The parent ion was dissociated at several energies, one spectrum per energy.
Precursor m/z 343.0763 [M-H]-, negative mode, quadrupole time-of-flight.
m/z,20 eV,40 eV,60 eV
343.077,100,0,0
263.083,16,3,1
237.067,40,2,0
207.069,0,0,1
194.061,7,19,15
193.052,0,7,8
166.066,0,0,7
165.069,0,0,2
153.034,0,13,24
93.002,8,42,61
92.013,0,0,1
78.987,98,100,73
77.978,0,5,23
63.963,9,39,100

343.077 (C17H15N2O4S-) dominates at low energy and 63.963 (O2S-) at high energy.
Q: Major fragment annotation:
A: 263.083 C16H11N2O2-, 237.067 C14H9N2O2-, 194.061 C13H8NO-, 93.002 C2H5O2S-, 78.987 CH3O2S-, 77.978 CH2O2S-, 63.963 O2S-
Q: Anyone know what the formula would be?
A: C17H16N2O4S
Q: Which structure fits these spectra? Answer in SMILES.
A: CS(=O)(=O)CCNC(=O)c1ccc2noc(-c3ccccc3)c2c1
